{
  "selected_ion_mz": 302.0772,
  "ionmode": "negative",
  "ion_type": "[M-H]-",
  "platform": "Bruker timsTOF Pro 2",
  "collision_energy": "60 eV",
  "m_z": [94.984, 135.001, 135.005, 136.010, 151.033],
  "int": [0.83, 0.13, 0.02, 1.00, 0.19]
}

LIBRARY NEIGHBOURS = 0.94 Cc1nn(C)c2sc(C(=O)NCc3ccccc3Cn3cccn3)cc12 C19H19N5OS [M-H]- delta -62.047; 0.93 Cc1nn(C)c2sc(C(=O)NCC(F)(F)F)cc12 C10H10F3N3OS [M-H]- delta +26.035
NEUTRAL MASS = 303.0842
FORMULA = C15H14FN3OS
GROUPS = amide, benzene ring, thiophene, pyrazole, aryl fluoride
SMILES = Cc1nn(C)c2sc(C(=O)NCc3ccc(F)cc3)cc12
